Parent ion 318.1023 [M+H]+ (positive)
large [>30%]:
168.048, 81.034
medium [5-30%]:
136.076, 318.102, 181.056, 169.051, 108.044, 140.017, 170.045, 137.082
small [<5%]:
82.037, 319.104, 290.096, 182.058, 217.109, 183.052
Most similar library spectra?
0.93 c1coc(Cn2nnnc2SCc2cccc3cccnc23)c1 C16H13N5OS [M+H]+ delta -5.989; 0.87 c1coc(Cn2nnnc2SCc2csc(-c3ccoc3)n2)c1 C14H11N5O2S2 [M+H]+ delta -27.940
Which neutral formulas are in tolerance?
C14H15N5O2S (+1.2 ppm), C10H20FNO7S (+1.8 ppm), C11H17Cl2N7 (+8.8 ppm); 54 CHNOPSFCl formulas within 10 ppm
Elemental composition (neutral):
C14H15N5O2S
Molecular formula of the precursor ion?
C14H16N5O2S+
Compound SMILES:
CCOc1ccc(CSc2nnnn2Cc2ccco2)nc1
MS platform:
Bruker timsTOF Pro 2
Collision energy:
20 eV
CCS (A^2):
174.1
